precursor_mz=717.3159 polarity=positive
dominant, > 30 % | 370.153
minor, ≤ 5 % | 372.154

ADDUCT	[2M+Na]+
FORMULA	C21H21N3O2
FRAGMENTS	370.153 C21H21N3NaO2+
RDBE	13
INSTRUMENT	Bruker timsTOF Pro 2
COLLISION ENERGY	20 eV
CCS	264.8
